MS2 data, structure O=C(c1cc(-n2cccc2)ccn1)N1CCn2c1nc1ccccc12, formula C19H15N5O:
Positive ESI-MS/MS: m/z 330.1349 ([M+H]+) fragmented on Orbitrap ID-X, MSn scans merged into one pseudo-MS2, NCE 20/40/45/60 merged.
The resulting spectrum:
strong: 116.0495 [C8H6N+] 143.0604 [C9H7N2+] 161.0710 330.1350 [C19H16N5O+]. medium: 63.0228 [C5H3+] 89.0385 134.0600 142.0526 [C9H6N2+].
